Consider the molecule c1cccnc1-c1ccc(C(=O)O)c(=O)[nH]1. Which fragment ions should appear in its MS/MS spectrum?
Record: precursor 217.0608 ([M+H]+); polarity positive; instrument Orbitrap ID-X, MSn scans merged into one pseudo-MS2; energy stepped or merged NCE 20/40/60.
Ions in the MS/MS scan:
51.0229 (8), 62.0150 (3, C5H2+), 63.0229 (34, C5H3+), 78.0337 (15, C5H4N+), 89.0385 (78), 96.0443 (8, C5H6NO+), 114.0338 (2), 115.0416 (4), 116.0494 (100), 134.0600 (24), 142.0525 (16, C9H6N2+), 143.0603 (25, C9H7N2+), 171.0553 (18, C10H7N2O+), 199.0500 (7, C11H7N2O2+), 217.0605 (83, C11H9N2O3+)
